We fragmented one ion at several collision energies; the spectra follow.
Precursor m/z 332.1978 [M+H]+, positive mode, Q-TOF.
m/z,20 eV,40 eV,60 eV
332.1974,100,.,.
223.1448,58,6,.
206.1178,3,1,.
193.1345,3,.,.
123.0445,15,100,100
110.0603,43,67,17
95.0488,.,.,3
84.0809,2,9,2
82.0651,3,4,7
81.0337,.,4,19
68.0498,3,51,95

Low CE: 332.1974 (C18H26N3O3+) most intense. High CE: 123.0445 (C7H7O2+) most intense.
FORMULA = C18H25N3O3
SMILES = Cc1cc(C(=O)NC2CCN(Cc3c(C)noc3C)CC2)c(C)o1
NAME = N-{1-[(3,5-dimethyl-1,2-oxazol-4-yl)methyl]piperidin-4-yl}-2,5-dimethylfuran-3-carboxamide
